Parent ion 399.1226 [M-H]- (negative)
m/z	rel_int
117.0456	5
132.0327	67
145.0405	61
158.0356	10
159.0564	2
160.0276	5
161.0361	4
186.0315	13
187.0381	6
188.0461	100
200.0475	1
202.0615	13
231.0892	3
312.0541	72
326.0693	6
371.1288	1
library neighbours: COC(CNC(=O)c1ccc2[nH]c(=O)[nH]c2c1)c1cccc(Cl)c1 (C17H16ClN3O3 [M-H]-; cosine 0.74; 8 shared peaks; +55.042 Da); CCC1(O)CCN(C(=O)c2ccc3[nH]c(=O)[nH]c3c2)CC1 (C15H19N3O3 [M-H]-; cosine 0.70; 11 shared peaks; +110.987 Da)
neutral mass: 400.1302
candidate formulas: C20H21ClN4O3 (-0.9 ppm), C19H26FO4PS (+6.3 ppm), C11H26ClN8O2PS (-6.7 ppm); 166 CHNOPSFCl formulas within 10 ppm
formula: C20H21ClN4O3
fragments: 326.0693 C17H13ClN3O2-, 312.0541 C16H11ClN3O2-, 202.0615 C10H8N3O2-, 188.0461 C9H6N3O2-, 186.0315 C9H4N3O2-, 158.0356 C8H4N3O-, 145.0405 C8H5N2O-, 117.0456 C7H5N2-
groups: amide, tertiary amine, benzene ring, aryl chloride
smiles: CN(C)CCN(Cc1ccc(Cl)cc1)C(=O)c1ccc2[nH]c(=O)c(=O)[nH]c2c1
instrument: Bruker timsTOF Pro 2
collision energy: 60 eV
ccs: 259.8
